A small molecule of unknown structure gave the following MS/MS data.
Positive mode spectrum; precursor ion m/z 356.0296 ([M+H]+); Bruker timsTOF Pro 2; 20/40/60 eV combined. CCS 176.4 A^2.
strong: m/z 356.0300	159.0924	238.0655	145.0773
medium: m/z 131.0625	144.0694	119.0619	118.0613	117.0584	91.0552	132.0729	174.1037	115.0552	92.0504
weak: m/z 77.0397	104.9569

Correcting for [M+H]+, the parent compound comes out at 356.0296 - 1.0073 = 355.0223 Da.
formula_candidates=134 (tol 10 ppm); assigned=C14H14ClN3O2S2; error=+2.0 ppm; rdbe=9
Explained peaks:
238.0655 C10H12N3O2S+, loss of C4H3ClS
174.1037 C10H12N3+, loss of C4H3ClO2S2
159.0924 C10H11N2+, loss of C4H4ClNO2S2
77.0397 C6H5+, loss of C8H10ClN3O2S2; phenyl
Substructure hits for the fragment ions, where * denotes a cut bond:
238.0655 *S(=O)(=O)NCCc1nn(C)c2ccccc12
174.1037 *NCCc1nn(C)c2ccccc12
159.0924 *CCc1nn(C)c2ccccc12
It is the C14H14ClN3O2S2 compound drawn as Cn1nc(CCNS(=O)(=O)c2ccc(Cl)s2)c2ccccc21.
